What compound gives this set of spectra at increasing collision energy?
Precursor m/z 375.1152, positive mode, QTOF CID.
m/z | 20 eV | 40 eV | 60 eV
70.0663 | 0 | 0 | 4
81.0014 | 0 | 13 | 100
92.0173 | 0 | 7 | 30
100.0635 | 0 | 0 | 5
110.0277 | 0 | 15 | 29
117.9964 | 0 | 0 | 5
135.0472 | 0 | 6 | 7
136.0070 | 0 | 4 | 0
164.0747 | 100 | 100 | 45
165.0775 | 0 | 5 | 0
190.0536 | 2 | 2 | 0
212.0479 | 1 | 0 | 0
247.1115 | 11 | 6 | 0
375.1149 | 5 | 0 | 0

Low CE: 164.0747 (C6H14NO2S+) most intense. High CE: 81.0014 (CH5O2S+) most intense.
1. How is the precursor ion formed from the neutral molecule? [M+H]+
2. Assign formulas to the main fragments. 247.1115 C10H19N2O3S+; 164.0747 C6H14NO2S+; 92.0173 C2H6NOS+; 81.0014 CH5O2S+
3. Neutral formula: C16H23ClN2O4S
4. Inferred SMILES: CC(CNC(=O)N1CCS(=O)(=O)CCC1C)Oc1ccc(Cl)cc1
